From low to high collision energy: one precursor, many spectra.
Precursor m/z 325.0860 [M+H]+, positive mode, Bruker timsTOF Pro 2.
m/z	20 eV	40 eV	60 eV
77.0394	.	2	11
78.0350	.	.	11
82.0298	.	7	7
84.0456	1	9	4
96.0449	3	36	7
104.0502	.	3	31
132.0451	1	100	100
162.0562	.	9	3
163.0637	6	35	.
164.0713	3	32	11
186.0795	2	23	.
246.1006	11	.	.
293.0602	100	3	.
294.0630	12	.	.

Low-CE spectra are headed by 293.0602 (C13H13N2O4S+); high-CE spectra are headed by 132.0451 (C8H6NO+).
{"formula": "C14H16N2O5S", "smiles": "COC(=O)c1ccc(N(Cc2cc(C)no2)S(C)(=O)=O)cc1", "name": "methyl 4-{N-[(3-methyl-1,2-oxazol-5-yl)methyl]methanesulfonamido}benzoate"}
